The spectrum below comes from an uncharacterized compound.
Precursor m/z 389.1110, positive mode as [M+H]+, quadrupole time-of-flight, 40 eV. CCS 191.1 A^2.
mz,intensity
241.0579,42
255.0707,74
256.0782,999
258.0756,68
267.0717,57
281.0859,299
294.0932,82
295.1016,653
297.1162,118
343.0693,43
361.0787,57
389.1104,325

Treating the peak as [M+H]+ leaves a neutral of 389.1110 - 1.0073 = 388.1037 Da.
172 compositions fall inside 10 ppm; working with C18H20N4O2S2 (+2.5 ppm; RDBE 11).
Breaking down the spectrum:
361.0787 C16H17N4O2S2+, loss of ethylene (C2H4)
297.1162 C16H17N4S+, loss of C2H4O2S
295.1016 C16H15N4S+, loss of C2H6O2S
281.0859 C15H13N4S+, loss of C3H8O2S
255.0707 C13H11N4S+, loss of C5H10O2S
Candidate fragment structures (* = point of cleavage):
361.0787 *S(=O)(=O)C1CN(c2nc(-c3cccnc3)nc3sc(C)c(C)c23)C1
297.1162 *C1CN(c2nc(-c3cccnc3)nc3sc(C)c(C)c23)C1
295.1016 *C1CN(c2nc(-c3cccnc3)nc3sc(C)c(C)c23)C1
255.0707 *N(*)c1nc(-c2cccnc2)nc2sc(C)c(C)c12
Verdict: CCS(=O)(=O)C1CN(c2nc(-c3cccnc3)nc3sc(C)c(C)c23)C1 (formula C18H20N4O2S2).
